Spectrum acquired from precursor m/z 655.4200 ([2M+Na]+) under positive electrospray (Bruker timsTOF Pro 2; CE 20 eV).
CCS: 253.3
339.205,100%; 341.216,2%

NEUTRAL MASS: 316.2151
FORMULA: C19H28N2O2
PRECURSOR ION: C38H56N4NaO4+
